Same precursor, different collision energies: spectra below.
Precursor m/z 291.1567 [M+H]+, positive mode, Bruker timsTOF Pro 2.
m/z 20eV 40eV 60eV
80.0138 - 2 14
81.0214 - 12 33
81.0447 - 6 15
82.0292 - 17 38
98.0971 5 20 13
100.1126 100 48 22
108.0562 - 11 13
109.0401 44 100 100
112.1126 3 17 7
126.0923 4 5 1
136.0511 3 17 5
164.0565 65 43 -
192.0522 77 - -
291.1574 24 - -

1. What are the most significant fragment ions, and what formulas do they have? 192.0522 C7H6N5O2+; 164.0565 C6H6N5O+; 112.1126 C7H14N+; 100.1126 C6H14N+; 98.0971 C6H12N+; 82.0292 C4H4NO+
2. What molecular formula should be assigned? C13H18N6O2
3. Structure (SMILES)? CC1CCCN(C(=O)Cn2nnc3c(cnn3C)c2=O)C1
